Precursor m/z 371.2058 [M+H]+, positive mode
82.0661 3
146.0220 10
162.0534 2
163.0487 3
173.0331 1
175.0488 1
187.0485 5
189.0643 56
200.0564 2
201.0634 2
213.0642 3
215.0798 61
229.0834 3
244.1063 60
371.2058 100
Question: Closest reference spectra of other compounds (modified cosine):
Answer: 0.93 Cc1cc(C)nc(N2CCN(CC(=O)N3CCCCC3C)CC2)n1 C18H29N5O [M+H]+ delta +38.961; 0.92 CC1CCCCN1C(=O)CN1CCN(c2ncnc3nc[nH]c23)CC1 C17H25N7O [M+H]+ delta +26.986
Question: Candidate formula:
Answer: C18H25F3N4O
Question: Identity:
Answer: 1-(azepan-1-yl)-2-{4-[4-(trifluoromethyl)pyridin-2-yl]piperazin-1-yl}ethan-1-one
Question: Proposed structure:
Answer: C1CCCCCN1C(=O)CN1CCN(c2cc(C(F)(F)F)ccn2)CC1
Question: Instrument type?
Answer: Bruker timsTOF Pro 2
Question: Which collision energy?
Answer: 20/40/60 eV combined
Question: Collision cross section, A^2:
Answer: 193.7
